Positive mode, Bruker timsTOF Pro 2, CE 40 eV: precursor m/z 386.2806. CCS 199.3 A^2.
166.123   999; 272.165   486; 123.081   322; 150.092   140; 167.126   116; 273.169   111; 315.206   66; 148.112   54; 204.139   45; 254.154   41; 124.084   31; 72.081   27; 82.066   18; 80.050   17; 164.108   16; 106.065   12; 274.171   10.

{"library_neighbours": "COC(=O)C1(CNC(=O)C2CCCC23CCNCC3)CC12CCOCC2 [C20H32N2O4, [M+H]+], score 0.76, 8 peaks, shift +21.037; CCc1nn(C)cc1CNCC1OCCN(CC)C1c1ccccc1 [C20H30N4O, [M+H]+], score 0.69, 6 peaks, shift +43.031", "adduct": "[M+H]+", "formula": "C23H35N3O2", "fragments": "315.206 C19H27N2O2+, 272.165 C17H22NO2+, 166.123 C10H16NO+, 150.092 C9H12NO+, 123.081 C8H11O+", "smiles": "COc1cccc(C(CNC(=O)C2CCCC23CCNCC3)N2CCCC2)c1"}
